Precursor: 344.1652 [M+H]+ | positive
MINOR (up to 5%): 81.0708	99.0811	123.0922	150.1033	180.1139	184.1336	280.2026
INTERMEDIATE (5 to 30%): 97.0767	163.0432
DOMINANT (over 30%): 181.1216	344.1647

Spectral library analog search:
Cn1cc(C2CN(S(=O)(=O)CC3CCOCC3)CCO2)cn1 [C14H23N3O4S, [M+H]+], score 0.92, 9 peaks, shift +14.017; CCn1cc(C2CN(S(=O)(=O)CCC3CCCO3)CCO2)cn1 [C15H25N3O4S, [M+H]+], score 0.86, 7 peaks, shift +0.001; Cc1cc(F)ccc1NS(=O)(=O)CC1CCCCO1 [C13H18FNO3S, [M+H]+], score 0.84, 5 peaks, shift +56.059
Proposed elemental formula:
C15H25N3O4S
Formula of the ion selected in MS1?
C15H26N3O4S+
Chemical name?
2-(1-ethyl-1H-pyrazol-4-yl)-4-[(oxan-4-yl)methanesulfonyl]morpholine
2D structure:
CCn1cc(C2CN(S(=O)(=O)CC3CCOCC3)CCO2)cn1
Instrument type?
Bruker timsTOF Pro 2
CE:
20 eV
CCS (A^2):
182.8
